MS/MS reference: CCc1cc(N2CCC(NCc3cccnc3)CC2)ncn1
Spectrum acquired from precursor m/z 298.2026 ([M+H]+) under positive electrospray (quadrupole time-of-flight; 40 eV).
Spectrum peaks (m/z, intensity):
strong (>30%): 136.088 [C7H10N3+]
medium (5-30%): 92.050 [C6H6N+] 162.103 [C9H12N3+] 190.135 [C11H16N3+]
weak (<5%): 94.065 [C6H8N+] 107.060 [C6H7N2+] 109.077 [C6H9N2+] 124.088 [C6H10N3+] 150.102 [C8H12N3+] 175.111 [C10H13N3+] 205.145 [C11H17N4+]
CCS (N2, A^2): 170.6
